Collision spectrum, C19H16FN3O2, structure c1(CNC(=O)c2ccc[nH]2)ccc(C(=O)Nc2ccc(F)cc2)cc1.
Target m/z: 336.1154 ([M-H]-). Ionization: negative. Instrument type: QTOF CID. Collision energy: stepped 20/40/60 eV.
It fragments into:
243.0942 ... 999
336.1158 ... 687
136.0207 ... 182
227.0755 ... 54
106.0661 ... 38
CCS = 191.2
